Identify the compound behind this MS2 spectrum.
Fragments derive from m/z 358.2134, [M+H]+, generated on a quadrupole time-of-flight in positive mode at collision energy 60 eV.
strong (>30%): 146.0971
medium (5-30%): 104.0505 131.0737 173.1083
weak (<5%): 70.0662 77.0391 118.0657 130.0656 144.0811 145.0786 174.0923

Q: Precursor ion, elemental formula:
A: C20H28N3O3+
Q: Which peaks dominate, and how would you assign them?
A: 173.1083 C11H13N2+; 146.0971 C10H12N+; 131.0737 C9H9N+; 104.0505 C7H6N+; 70.0662 C4H8N+
Q: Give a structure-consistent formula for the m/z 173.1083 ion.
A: C11H13N2+
Q: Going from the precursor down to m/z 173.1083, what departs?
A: C9H15NO3
Q: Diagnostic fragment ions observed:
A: 77.0391 = phenyl
Q: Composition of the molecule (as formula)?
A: C20H27N3O3
Q: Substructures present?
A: lactam; urea; benzene ring
Q: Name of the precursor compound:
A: 3-(octahydro-1-benzofuran-4-yl)-1-(2-oxo-1-phenylpiperidin-3-yl)urea
Q: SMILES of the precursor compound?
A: O=C(NC1CCCN(c2ccccc2)C1=O)NC1CCCC2OCCC12
